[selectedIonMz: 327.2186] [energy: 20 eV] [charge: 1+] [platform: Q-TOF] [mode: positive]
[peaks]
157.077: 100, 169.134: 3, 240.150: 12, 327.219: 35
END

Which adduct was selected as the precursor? [M+H]+
Neutral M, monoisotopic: 326.2107
Candidate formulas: C16H27FN4O2 (-1.5 ppm), C19H26N4O (+2.0 ppm), C18H30O5 (+6.1 ppm), C16H32F2O2S (+6.8 ppm); 20 CHNOPSFCl formulas within 10 ppm
Molecular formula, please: C19H26N4O
MS2 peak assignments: 240.150 C15H18N3+; 169.134 C9H17N2O+; 157.077 C10H9N2+
Canonical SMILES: CC1C(N2CCOCC2)CCN1Cc1ccc(-n2cccn2)cc1
